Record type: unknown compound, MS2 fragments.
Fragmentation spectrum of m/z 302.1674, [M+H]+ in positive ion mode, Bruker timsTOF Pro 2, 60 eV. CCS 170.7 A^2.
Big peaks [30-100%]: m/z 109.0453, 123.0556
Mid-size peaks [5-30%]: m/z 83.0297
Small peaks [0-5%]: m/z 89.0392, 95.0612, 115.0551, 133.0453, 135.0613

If [M+H]+ is correct, the neutral compound is 302.1674 - 1.0073 = 301.1601 Da.
A 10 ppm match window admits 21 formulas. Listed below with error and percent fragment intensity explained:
C14H21F2N3O2 -0.2 ppm, 98%
C15H25FNO2P -1.9 ppm, 98%
C17H20FN3O +3.6 ppm, 100%
C14H24FN3OS -7.6 ppm, 98%
C10H17F2N9 +8.7 ppm, 100%
Fragment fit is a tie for C17H20FN3O and C10H17F2N9. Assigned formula C17H20FN3O (+3.6 ppm, RDBE 9).
Diagnostic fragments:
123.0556 C6H7N2O+, loss of C11H14FN
109.0453 C7H6F+, loss of C10H15N3O; fluorobenzyl
Candidate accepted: Cc1[nH]nc(C(=O)NCC2(c3ccc(F)cc3)CCC2)c1C, C17H20FN3O.
